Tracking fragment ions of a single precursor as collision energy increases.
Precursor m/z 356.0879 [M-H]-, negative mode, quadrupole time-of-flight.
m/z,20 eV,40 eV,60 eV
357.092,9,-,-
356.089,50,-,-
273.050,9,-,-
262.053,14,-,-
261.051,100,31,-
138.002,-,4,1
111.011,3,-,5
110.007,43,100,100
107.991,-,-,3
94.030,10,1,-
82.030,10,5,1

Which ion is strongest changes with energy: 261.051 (C13H10FN2OS-) at the low end, 110.007 (C5H4NS-) at the high end.
Q: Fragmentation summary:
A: 261.051 C13H10FN2OS-; 110.007 C5H4NS-; 94.030 C5H4NO-
Q: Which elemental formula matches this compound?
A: C18H16FN3O2S
Q: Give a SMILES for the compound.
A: Cc1cc(CSc2ncccc2C(=O)NCc2ccc(F)cc2)no1
